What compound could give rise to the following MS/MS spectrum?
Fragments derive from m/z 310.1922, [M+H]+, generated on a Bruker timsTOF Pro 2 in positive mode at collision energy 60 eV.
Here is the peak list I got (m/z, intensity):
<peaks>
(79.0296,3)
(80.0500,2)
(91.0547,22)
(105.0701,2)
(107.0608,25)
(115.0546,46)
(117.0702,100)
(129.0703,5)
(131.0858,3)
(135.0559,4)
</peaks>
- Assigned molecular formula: C19H23N3O
- Top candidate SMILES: CC1CCCc2ccccc2C1NC(=O)CCc1cnccn1
